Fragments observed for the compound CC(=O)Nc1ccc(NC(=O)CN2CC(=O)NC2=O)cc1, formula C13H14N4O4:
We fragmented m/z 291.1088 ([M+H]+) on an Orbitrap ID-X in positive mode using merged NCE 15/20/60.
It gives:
151.0864=100  113.0343=33  109.0759=29  42.0337=23  163.0865=9  85.0394=8  92.0493=6  291.1091=6  141.0293=3  121.0759=2  108.0680=2  273.0986=2
